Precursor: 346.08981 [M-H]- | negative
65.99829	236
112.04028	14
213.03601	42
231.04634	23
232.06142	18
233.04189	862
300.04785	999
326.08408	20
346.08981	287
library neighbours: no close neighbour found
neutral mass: 347.0969
candidate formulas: C18H15F2NO4 (+0.5 ppm), C14H14FN7OS (+1.8 ppm), C10H19F2N3O6S (+2.4 ppm), C12H16F2N5O3P (+3.5 ppm); 42 CHNOPSFCl formulas within 5 ppm
formula: C18H15F2NO4
class: Phenylpropanoids and polyketides / Neoflavonoids
name: ethyl 2-amino-4-(2,4-difluorophenyl)-7-hydroxy-4H-chromene-3-carboxylate
smiles: CCOC(=O)C1=C(N)Oc2cc(O)ccc2C1c1ccc(F)cc1F
instrument: Orbitrap ID-X
collision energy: 20% (normalized)
